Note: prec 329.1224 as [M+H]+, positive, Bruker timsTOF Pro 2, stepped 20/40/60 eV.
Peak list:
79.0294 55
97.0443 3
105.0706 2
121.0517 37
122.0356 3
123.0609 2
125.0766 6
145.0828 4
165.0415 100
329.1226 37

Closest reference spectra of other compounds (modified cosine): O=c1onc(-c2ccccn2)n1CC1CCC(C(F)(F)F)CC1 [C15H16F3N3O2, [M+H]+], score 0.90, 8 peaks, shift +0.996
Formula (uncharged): C14H15F3N4O2
Exam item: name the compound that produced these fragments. 3-(pyrimidin-2-yl)-4-{[4-(trifluoromethyl)cyclohexyl]methyl}-4,5-dihydro-1,2,4-oxadiazol-5-one
Inferred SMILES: O=c1onc(-c2ncccn2)n1CC1CCC(C(F)(F)F)CC1
